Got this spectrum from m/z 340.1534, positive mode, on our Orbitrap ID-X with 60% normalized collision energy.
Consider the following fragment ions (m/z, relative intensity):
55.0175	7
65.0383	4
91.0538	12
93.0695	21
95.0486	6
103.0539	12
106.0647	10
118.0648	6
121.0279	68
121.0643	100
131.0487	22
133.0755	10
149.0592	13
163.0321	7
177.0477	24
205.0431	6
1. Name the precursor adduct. [M+H]+
2. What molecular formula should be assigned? C20H21NO4
3. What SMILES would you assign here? CCOc1ccccc1C(=O)NCC(C)(O)c1cc2ccccc2o1
4. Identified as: N-[2-(1-benzofuran-2-yl)-2-hydroxypropyl]-2-ethoxybenzamide
